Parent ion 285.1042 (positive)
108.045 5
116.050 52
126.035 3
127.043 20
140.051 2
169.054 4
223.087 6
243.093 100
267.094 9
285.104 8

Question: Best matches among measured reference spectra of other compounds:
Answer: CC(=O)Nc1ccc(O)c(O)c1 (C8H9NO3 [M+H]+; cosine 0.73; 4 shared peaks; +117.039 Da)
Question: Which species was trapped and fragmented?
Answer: [M+H]+
Question: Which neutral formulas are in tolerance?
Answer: C10H19Cl2FN4 (-0.6 ppm), C16H13FN2O2 (+2.9 ppm), C11H16N4O3S (+9.2 ppm); 31 CHNOPSFCl formulas within 10 ppm
Question: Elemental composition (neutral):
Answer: C16H13FN2O2
Question: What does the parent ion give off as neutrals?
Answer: H2O (water) to 267.094, C2H2O (ketene) to 243.093
Question: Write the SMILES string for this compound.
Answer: CC(=O)Nc1ccc(OCc2cccc(C#N)c2)c(F)c1
Question: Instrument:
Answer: Bruker timsTOF Pro 2
Question: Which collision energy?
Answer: 20 eV
Question: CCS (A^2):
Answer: 157.8
